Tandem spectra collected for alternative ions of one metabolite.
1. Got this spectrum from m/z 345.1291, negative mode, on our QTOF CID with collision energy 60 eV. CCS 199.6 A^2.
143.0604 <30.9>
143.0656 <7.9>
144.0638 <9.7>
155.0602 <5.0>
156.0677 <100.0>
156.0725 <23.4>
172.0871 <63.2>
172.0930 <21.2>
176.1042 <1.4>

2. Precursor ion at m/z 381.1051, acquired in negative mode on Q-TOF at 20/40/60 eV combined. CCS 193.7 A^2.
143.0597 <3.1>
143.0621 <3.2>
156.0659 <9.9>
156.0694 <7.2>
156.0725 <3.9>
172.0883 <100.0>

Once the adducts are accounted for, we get 346.1364 from 345.1291 as [M-H]-, 346.1357 from 381.1051 as [M+Cl]-.
- State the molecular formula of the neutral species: C16H16F2N6O
- Write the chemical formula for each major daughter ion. from the [M-H]- precursor, 172.0871 C10H10N3-, 155.0602 C10H7N2-, 143.0604 C9H7N2-
- Resolved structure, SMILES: O=C(NCc1ncc(-c2ccccc2)[nH]1)Nc1ccn(CC(F)F)n1
